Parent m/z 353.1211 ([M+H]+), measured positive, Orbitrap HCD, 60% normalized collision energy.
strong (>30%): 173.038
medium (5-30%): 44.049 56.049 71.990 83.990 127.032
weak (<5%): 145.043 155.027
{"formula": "C14H20N6OS2", "smiles": "CCNc1nc(C(=O)N2CCN(c3nc(CC)ns3)CC2)cs1"}
